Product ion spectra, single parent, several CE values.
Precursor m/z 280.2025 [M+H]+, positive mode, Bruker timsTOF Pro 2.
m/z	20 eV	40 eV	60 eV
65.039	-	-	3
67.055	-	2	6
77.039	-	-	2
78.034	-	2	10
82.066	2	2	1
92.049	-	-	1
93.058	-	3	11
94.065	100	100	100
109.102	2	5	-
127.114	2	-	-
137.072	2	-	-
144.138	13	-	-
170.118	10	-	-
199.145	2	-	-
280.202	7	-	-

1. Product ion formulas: 144.138 C8H18NO+, 94.065 C6H8N+, 93.058 C6H7N+, 78.034 C5H4N+
2. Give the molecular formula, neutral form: C15H25N3O2
3. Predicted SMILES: CC(C)C1OCCC1CNC(=O)NCc1ccn(C)c1
